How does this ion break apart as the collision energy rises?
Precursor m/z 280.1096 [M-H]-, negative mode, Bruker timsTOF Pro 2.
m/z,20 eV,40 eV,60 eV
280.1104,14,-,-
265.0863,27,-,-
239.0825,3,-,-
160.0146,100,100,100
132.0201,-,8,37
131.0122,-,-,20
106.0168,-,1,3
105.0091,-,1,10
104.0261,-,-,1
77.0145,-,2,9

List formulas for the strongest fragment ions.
265.0863 C15H11N3O2-, 160.0146 C7H2N3O2-, 132.0201 C6H2N3O-
What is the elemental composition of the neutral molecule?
C16H15N3O2
Q: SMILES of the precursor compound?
Cc1noc2ncc(NC(=O)C(C)c3ccccc3)cc12
